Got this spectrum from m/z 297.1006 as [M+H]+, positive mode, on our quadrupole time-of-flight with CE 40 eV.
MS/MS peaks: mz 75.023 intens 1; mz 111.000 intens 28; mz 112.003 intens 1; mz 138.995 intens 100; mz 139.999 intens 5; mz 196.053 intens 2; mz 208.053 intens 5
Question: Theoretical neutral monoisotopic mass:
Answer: 296.0928
Question: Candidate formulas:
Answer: C11H20O7S (+1.2 ppm), C14H17ClN2O3 (+1.9 ppm), C12H13F5N2O (-5.0 ppm), C11H21ClN2O3S (-9.5 ppm); 41 CHNOPSFCl formulas within 10 ppm
Question: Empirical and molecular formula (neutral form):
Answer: C14H17ClN2O3
Question: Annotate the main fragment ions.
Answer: 208.053 C11H11ClNO+, 138.995 C7H4ClO+, 111.000 C6H4Cl+
Question: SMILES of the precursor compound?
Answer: O=C(O)CN1CCCN(C(=O)c2ccc(Cl)cc2)CC1
